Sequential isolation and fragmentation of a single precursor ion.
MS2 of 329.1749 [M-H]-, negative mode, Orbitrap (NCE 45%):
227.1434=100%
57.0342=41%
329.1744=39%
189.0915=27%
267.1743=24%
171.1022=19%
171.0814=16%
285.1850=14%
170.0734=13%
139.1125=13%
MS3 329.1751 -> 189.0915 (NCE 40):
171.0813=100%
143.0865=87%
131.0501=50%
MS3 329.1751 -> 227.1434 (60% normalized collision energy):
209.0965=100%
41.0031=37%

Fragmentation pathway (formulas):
C20H25O4- -(C8H12O2)-> C12H13O2-
C20H25O4- -(C4H6O3)-> C16H19O-
{"formula": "C20H26O4", "smiles": "CC(C)(O)c1ccc2c(c1)C(=O)CC1C(C)(C(=O)O)CCCC21C", "name": "15-Hydroxy-7-oxodehydroabietic acid"}
